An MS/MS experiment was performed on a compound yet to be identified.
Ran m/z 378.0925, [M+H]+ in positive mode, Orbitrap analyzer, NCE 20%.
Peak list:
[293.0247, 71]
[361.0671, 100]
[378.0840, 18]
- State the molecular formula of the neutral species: C16H20BrN5O
- Structure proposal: NC1CCCN(c2c(Br)cnc3[nH]cc(NC(=O)C4CC4)c23)C1
